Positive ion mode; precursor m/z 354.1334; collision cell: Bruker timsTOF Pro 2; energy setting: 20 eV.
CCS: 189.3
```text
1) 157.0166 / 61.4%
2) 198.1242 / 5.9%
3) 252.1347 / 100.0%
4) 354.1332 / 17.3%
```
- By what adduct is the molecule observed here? [M+H]+
- Monoisotopic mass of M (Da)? 353.1255
- So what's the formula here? C15H20ClN5O3
- Anyone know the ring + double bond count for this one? 8
- Deduced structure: CCn1cc(OC2CN(C(=O)CCn3cc(Cl)cn3)CC2O)cn1
